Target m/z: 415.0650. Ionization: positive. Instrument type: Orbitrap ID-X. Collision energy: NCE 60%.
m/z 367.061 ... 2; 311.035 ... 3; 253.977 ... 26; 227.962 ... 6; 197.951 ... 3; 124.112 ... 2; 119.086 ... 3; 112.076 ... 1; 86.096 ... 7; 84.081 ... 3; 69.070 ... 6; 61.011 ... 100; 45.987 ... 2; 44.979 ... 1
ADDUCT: [M+H]+
NEUTRAL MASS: 414.0572
CANDIDATE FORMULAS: C18H20Cl2N2O3S (+1.3 ppm), C14H7FN10O5 (-1.9 ppm), C10H18ClF3N4O6S (-2.5 ppm), C16H10N6O8 (+4.1 ppm); 147 CHNOPSFCl formulas within 5 ppm
FORMULA: C18H20Cl2N2O3S
FRAGMENTS: 253.977 C11H6Cl2NO2+; 86.096 C5H12N+; 61.011 C2H5S+
DIAGNOSTIC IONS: 84.081 = tetrahydropyridinium (piperidine type)
RDBE: 9
SMILES: CSCCC(C(=O)N1CCCCC1)N1C(=O)c2cc(Cl)c(Cl)cc2C1=O
